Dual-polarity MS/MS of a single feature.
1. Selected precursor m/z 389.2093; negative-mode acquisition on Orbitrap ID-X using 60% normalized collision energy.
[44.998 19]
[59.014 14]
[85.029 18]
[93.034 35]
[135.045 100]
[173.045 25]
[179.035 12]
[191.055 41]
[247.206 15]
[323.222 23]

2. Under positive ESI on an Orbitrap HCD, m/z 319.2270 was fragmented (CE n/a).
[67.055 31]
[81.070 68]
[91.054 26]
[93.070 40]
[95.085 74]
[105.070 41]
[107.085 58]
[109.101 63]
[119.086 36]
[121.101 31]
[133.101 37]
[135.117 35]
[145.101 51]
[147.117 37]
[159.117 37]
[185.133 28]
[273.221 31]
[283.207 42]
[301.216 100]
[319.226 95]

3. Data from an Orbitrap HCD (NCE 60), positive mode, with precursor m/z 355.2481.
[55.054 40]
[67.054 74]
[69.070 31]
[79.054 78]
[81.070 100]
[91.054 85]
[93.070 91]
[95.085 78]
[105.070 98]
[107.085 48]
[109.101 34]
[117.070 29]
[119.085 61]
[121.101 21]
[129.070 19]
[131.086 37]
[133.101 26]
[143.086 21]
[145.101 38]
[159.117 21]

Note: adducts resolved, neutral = 354.2399 from 389.2093 as [M+Cl]-, 354.2409 from 319.2270 as [M+H-2H2O]+, 354.2408 from 355.2481 as [M+H]+.
{"formula": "C20H34O5", "fragments": "from the [M+H]+ precursor, 105.070 C8H9+; 93.070 C7H9+; 91.054 C7H7+; 81.070 C6H9+; 79.054 C6H7+", "class": "Prenol lipids / Diterpenoids", "smiles": "C1(C)(CCC(CO)CCO)C(C)CCC2(CO)C(C(=O)O)=CCCC21"}
